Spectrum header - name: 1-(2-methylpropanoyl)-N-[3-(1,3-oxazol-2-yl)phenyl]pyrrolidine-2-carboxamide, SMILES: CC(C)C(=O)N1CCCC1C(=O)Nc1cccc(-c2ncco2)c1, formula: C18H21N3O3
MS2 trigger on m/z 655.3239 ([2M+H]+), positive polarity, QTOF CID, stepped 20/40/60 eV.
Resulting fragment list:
70.065 / 42 <C4H8N+>; 140.107 / 88 <C8H14NO+>; 168.102 / 93 <C9H14NO2+>; 328.166 / 100 <C18H22N3O3+>
